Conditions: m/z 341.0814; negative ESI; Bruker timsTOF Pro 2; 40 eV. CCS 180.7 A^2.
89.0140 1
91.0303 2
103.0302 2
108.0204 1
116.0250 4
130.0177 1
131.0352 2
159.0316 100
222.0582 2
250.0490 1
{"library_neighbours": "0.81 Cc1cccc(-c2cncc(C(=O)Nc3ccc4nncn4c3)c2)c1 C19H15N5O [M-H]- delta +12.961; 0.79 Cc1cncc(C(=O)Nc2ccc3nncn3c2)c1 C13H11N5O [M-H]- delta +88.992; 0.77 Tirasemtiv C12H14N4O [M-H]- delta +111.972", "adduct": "[M-H]-", "formula": "C17H15ClN4O2", "smiles": "O=C(Nc1ccc2nncn2c1)c1c(Cl)cccc1OCC1CC1"}
